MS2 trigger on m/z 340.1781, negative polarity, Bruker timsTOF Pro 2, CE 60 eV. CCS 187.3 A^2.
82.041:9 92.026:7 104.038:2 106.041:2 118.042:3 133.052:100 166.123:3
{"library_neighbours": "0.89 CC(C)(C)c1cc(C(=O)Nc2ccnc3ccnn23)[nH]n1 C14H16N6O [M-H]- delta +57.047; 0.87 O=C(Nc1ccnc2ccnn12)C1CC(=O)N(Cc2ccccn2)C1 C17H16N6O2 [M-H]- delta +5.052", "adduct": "[M-H]-", "neutral_mass": "341.1852", "formula": "C18H23N5O2", "rdbe": "10", "groups": "amide; lactam; pyrazole; pyrimidine", "smiles": "O=C(Nc1ccnc2ccnn12)C1CC(=O)N(C2CCCCCC2)C1", "name": "1-cycloheptyl-5-oxo-N-{pyrazolo[1,5-a]pyrimidin-7-yl}pyrrolidine-3-carboxamide"}
